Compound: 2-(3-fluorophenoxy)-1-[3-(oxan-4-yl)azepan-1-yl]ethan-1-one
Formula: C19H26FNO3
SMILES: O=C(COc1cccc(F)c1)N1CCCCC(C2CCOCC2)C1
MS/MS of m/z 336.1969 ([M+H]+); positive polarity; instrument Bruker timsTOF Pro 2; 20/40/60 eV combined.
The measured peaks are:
> 30 %	336.1976 [C19H27FNO3+]
5–30 %	91.0543 [C7H7+], 125.0401 [C7H6FO+], 133.0653 [C9H9O+], 95.0292 [C6H4F+], 171.0923, 318.1871 [C19H25FNO2+], 97.0449 [C6H6F+], 84.0808 [C5H10N+], 93.0699 [C7H9+], 98.0964 [C6H12N+], 149.1332, 81.0698 [C6H9+], 107.0857 [C8H11+], 79.0543 [C6H7+], 140.1074 [C8H14NO+]
CCS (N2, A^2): 184.9
